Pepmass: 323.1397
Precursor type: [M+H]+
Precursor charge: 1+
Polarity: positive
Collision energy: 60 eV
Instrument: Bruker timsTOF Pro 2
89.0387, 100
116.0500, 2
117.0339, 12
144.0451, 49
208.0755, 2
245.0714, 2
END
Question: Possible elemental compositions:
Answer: C19H18N2O3 (+2.1 ppm), C16H25ClF2S (-2.9 ppm), C14H18F4N2O2 (+6.2 ppm); 48 CHNOPSFCl formulas within 10 ppm
Question: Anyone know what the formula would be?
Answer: C19H18N2O3
Question: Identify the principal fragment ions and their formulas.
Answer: 144.0451 C9H6NO+; 117.0339 C8H5O+; 89.0387 C7H5+
Question: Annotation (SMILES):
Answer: C(C)COc1ccccc1NC(=O)c1cc2ccccc2c(=O)[nH]1
